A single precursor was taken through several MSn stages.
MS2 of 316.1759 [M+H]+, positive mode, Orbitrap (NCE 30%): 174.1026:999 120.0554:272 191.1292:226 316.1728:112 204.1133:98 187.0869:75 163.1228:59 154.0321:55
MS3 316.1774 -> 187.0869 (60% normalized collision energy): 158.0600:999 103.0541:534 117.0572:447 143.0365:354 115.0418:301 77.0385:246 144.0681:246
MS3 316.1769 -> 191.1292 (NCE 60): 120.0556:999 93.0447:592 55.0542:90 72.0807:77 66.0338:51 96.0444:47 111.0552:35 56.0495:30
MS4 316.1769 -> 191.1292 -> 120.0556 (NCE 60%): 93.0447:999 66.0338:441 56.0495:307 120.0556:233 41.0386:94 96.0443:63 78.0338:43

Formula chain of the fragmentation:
C16H22N5O2+ -(C6H7NO2)-> C10H15N4+ -(C4H9N)-> C6H6N3+
Formula: C16H21N5O2
Smiles: CC(C)C(NC(=O)C1CCCC(=O)N1)c1nnc2ccccn12
